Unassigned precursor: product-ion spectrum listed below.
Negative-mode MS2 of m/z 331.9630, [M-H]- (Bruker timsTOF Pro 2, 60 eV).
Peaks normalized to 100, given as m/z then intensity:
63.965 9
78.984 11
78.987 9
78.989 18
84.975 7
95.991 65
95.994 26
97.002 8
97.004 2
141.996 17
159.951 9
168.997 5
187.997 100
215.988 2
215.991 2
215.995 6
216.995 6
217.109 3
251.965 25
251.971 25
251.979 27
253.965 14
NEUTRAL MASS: 332.9696
FORMULA: C12H9ClFNO3S2
SMILES: CS(=O)(=O)c1ccsc1NC(=O)c1ccc(F)cc1Cl
